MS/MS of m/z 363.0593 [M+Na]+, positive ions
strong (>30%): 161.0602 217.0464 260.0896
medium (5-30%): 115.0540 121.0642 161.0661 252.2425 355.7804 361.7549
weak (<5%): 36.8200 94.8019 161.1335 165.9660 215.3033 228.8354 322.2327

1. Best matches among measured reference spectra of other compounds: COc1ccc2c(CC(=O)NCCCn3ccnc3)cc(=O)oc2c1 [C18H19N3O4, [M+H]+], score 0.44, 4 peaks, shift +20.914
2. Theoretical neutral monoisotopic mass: 340.0693
3. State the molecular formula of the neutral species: C15H14F2N2O3S
4. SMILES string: NS(=O)(=O)CCNC(=O)c1ccc(-c2ccc(F)cc2)cc1F
5. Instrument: Bruker timsTOF Pro 2
6. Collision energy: 40 eV
7. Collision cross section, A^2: 252.7
